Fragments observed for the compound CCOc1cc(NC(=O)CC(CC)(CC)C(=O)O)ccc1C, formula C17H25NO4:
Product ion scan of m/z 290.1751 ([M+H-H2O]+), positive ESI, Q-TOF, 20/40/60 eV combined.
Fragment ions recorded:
mass_to_charge <- c(77.0383, 79.0545, 85.1017, 91.0542, 107.0492, 108.0441, 109.0512, 122.0602, 124.0756, 135.0805, 150.0916, 152.1078, 178.0863, 220.1699, 262.1809, 290.1758)
h <- c(14, 11, 32, 24, 6, 8, 8, 31, 13, 14, 64, 15, 49, 9, 100, 27)
assignment <- c("C6H5+", "C6H7+", "C6H13+", "C7H7+", "C7H7O+", "C6H6NO+", "C6H7NO+", "C7H8NO+", "C7H10NO+", "C9H11O+", "C9H12NO+", "C9H14NO+", "C10H12NO2+", "C14H22NO+", "C16H24NO2+", "C17H24NO3+")
Ion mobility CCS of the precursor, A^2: 174.8
